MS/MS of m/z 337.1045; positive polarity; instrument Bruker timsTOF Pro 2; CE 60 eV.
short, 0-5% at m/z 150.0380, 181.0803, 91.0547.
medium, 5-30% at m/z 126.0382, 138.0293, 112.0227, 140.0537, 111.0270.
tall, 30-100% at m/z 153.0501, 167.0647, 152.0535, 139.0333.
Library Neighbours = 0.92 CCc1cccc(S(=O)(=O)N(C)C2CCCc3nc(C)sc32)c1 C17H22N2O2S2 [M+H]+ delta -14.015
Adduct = [M+H]+
Candidate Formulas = C18H15F3O3 (-0.3 ppm), C16H20N2O2S2 (+1.8 ppm), C12H16F3N4O2P (+2.8 ppm); 91 CHNOPSFCl formulas within 10 ppm
Formula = C16H20N2O2S2
Smiles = c1cc(S(=O)(=O)N(C)C2CCCc3nc(C)sc32)ccc1C
Name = N,4-dimethyl-N-(2-methyl-4,5,6,7-tetrahydro-1,3-benzothiazol-7-yl)benzene-1-sulfonamide
